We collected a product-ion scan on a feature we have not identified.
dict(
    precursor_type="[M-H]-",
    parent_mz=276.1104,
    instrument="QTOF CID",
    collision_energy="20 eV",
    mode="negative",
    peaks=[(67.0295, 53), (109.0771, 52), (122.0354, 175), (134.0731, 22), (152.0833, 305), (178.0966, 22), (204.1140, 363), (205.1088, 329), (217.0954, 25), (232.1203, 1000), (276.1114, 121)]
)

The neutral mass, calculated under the [M-H]- assumption, is 276.1104 + 1.0073 = 277.1177 Da.
Searched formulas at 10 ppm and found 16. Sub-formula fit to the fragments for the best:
C12H15N5O3 +0.7 ppm, 100%
C9H16FN5O4 -3.4 ppm, 100%
C8H19F3N3O2P +3.5 ppm, 74%
C10H20N3O4P -5.3 ppm, 99%
C7H15F4N5O2 +5.4 ppm, 74%
Tie-break: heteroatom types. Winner C12H15N5O3 (+0.7 ppm, RDBE 8); runner-up C9H16FN5O4 needs more element kinds.
Fragment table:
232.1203 C11H14N5O-, loss of carbon dioxide (CO2)
152.0833 C7H10N3O-, loss of C5H4N2O2
122.0354 C5H4N3O-, loss of C7H10N2O2
109.0771 C6H9N2-, loss of C6H5N3O3
67.0295 C3H3N2-, loss of C9H11N3O3
Structural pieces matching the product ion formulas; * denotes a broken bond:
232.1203 *Cn1cc(NC(=O)c2ccnn2CCC)cn1
152.0833 *NC(=O)c1ccnn1CCC
109.0771 *c1ccnn1CCC
The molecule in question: 2-[4-(1-propyl-1H-pyrazole-5-amido)-1H-pyrazol-1-yl]acetic acid (C12H15N5O3), SMILES CCCn1nccc1C(=O)Nc1cnn(CC(=O)O)c1.
